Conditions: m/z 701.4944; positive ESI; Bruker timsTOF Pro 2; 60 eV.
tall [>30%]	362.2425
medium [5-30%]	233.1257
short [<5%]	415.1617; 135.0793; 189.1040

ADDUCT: [2M+Na]+
NEUTRAL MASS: 339.2522
FORMULA: C18H33N3O3
FRAGMENTS: 362.2425 C18H33N3NaO3+, 233.1257 C11H18N2NaO2+
RDBE: 4
SMILES: CCCC1CN(C(=O)NC2CCCC(C(=O)NC(C)C)C2)CCO1
